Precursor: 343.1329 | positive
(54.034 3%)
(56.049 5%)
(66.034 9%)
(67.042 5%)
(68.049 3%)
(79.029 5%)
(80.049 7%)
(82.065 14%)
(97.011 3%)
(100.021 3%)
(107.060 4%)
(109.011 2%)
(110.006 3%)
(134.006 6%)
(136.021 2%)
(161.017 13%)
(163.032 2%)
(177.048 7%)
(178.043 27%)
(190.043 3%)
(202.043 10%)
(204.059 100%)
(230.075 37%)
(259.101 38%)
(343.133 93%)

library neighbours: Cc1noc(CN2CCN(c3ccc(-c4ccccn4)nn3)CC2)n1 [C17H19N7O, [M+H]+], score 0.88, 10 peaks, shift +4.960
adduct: [M+H]+
formula: C16H18N6OS
smiles: Cc1nc(CN2CCN(c3ccc(-c4cccs4)nn3)CC2)no1
instrument: Orbitrap ID-X, MSn scans merged into one pseudo-MS2
collision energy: stepped or merged NCE 20/30/40/60
